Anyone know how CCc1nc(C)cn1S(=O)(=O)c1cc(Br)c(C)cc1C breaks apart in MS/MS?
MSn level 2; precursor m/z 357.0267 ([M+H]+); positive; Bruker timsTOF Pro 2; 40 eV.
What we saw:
DOMINANT: 182.981 [C8H8Br+],109.077 [C6H9N2+],104.063 [C8H8+]
INTERMEDIATE: 210.988,110.084 [C6H10N2+],103.055 [C8H7+],95.061 [C5H7N2+],78.048
MINOR: 126.079
Ion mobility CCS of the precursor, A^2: 170.6
